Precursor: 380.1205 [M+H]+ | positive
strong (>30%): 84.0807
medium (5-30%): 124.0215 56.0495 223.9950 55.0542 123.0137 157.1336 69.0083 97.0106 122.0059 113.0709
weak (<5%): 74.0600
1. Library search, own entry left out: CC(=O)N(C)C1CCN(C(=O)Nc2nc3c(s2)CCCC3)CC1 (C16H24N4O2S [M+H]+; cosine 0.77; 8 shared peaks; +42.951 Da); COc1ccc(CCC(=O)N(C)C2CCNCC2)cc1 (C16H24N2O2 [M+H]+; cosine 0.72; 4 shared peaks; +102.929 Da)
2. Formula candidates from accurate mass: C16H21N5O2S2 (-1.2 ppm), C23H19ClFNO (-1.8 ppm), C20H20ClF2NO2 (-4.9 ppm); 66 CHNOPSFCl formulas within 5 ppm
3. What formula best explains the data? C16H21N5O2S2
4. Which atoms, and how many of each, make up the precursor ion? C16H22N5O2S2+
5. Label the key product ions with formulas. 223.9950 C8H6N3OS2+, 84.0807 C5H10N+, 56.0495 C3H6N+
6. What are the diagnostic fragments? 84.0807 = tetrahydropyridinium (piperidine type)
7. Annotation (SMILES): CC(=O)N(C)C1CCN(C(=O)Nc2nc(-c3sccc3C)ns2)CC1
8. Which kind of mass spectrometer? Orbitrap ID-X
9. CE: 60% (normalized)
